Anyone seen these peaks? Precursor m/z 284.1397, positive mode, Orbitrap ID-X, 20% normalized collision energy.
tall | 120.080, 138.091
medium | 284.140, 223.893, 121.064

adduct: [M+H-H2O]+
candidate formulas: C16H19N3O3 (+1.2 ppm), C10H25Cl2N5O (-2.1 ppm), C15H24ClNO3 (-4.9 ppm); 16 CHNOPSFCl formulas within 5 ppm
formula: C16H19N3O3
class: Diazanaphthalenes
np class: Alkaloids / Anthranilic acid alkaloids
smiles: C(=O)(CC1NCCCC1O)Cn1cnc2ccccc2c1=O
name: Febrifugine
reported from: Hydrangea febrifuga, Hydrangea macrophylla
